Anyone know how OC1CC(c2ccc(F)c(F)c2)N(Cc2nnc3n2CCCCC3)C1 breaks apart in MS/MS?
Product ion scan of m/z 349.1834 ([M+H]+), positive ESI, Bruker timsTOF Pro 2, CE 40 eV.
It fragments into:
above 30% of base peak: [127.036 [C7H5F2+],138.103 [C7H12N3+],165.051 [C10H7F2+],167.067 [C10H9F2+],194.078 [C11H10F2N+],212.089 [C11H12F2NO+]]
5-30%: [177.052 [C11H7F2+],182.078 [C10H10F2N+]]
below 5%: [72.045 [C3H6NO+],96.056,141.051 [C8H7F2+],147.061,150.103,153.052 [C9H7F2+],349.184 [C18H23F2N4O+]]
